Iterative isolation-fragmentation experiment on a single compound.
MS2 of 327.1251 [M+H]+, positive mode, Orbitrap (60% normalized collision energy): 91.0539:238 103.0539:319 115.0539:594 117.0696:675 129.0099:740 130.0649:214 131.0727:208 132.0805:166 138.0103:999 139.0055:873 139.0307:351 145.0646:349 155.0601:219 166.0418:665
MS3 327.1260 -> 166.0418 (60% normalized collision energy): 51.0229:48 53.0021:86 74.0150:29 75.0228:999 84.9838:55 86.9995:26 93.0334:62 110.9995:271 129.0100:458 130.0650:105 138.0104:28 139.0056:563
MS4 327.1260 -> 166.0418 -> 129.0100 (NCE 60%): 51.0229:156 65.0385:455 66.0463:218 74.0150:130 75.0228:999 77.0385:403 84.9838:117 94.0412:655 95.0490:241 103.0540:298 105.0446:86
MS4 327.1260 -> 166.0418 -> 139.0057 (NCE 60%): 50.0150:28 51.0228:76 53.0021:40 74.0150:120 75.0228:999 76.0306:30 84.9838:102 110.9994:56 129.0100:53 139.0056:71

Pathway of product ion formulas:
C19H20ClN2O+ -(C10H11NO)-> C9H9ClN+
Q: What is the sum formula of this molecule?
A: C19H19ClN2O
Q: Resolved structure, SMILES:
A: C(CC)(=NNC(=O)C1CC1c1ccccc1)c1cccc(Cl)c1
